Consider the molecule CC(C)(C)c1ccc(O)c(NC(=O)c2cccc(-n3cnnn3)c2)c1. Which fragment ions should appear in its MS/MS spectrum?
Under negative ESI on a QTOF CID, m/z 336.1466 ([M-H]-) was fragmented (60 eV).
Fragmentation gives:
[115.0299,3] [116.0377,10] [117.0451,7] [142.0408,40]
[158.0605,6] [174.0563,28] [258.0676,2] [260.0839,6]
[274.0992,100]
CCS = 189.0
